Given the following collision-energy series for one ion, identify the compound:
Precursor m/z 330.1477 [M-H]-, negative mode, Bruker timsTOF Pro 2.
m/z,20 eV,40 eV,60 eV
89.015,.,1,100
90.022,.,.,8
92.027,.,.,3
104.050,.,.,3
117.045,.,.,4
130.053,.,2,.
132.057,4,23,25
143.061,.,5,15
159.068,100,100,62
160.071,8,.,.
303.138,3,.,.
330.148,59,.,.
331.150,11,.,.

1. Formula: C18H17N7
2. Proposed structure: c1cnn(-c2ccc(CNc3ccc4nnc(C5CC5)n4n3)cc2)c1
